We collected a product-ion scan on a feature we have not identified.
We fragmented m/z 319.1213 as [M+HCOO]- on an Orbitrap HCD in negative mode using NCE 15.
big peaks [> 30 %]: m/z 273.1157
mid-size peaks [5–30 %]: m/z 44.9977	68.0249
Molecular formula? C14H15FN4O. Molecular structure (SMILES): Cc1cc(C(=O)NC2CC(n3cncn3)C2)ccc1F.
